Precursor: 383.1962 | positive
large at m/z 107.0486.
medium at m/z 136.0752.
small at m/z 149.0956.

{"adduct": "[M+H]+", "formula": "C22H26N2O4", "diagnostic_ions": "107.0486 = hydroxybenzyl", "smiles": "N1(c2ccc(OC)cc2)CC(C(=O)NCc2ccc(OCCC)cc2)CC1=O", "instrument": "Orbitrap ID-X", "collision_energy": "NCE 60"}
